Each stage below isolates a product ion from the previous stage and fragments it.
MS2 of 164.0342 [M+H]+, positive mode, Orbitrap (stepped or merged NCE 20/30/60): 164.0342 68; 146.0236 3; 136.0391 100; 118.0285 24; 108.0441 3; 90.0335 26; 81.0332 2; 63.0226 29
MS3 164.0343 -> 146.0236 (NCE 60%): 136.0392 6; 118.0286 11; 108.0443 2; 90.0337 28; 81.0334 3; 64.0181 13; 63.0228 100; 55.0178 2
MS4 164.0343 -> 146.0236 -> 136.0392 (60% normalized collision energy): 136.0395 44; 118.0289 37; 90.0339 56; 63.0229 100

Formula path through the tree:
C8H6NO3+ -(H2O)-> C8H4NO2+
{"formula": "C8H5NO3", "smiles": "OC(=O)c1nccc2occc12"}
